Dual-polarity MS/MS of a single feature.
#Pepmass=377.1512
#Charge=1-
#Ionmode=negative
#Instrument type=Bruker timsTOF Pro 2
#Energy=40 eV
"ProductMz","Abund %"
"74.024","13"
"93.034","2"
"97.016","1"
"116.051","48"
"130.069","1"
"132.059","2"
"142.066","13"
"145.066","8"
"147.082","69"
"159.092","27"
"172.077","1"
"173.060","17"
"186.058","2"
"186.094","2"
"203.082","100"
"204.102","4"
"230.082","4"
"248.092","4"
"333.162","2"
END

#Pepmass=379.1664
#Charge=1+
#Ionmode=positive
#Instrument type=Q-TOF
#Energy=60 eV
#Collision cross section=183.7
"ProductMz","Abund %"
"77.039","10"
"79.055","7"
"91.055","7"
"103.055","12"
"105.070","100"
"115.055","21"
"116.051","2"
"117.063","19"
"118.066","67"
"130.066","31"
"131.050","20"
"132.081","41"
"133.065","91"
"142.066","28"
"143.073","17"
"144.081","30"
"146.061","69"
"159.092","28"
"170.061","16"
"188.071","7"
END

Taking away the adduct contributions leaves 378.1585 from 377.1512 as [M-H]-, 378.1591 from 379.1664 as [M+H]+.
{"formula": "C22H22N2O4", "fragments": "from the [M-H]- precursor, 203.082 C11H11N2O2-, 173.060 C11H9O2-, 159.092 C10H11N2-, 147.082 C10H11O-, 116.051 C8H6N-", "smiles": "O=C(CC1CCOc2ccccc21)NC(Cc1c[nH]c2ccccc12)C(=O)O"}
